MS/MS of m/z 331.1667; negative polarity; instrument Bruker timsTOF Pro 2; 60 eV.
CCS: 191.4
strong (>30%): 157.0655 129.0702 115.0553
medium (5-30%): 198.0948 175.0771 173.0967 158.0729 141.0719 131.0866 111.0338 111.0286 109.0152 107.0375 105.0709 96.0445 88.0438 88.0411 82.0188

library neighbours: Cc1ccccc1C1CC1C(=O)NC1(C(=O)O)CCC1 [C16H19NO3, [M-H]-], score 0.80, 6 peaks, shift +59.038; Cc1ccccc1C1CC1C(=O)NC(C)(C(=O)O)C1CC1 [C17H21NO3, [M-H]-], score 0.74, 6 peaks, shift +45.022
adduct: [M-H]-
formula: C18H24N2O4
precursor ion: C18H23N2O4-
fragments: 157.0655 C11H9O-; 129.0702 C10H9-; 115.0553 C9H7-
groups: carboxylic acid, amide, alcohol, tertiary amine, benzene ring, pyrrolidine
smiles: C(C(=O)O)N(C)C1CN(C(=O)C2CC2c2ccccc2C)CC1O
